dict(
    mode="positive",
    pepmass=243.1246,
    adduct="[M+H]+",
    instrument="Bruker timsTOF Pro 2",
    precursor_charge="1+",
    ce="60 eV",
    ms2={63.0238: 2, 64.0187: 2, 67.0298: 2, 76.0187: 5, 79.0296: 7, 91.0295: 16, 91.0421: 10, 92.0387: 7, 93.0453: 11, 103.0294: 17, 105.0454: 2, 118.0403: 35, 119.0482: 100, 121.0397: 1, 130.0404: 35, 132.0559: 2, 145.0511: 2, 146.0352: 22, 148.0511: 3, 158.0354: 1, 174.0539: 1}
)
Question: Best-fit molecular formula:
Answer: C13H14N4O
Question: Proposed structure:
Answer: O=C(c1cnn2ccncc12)N1CCC12CCC2
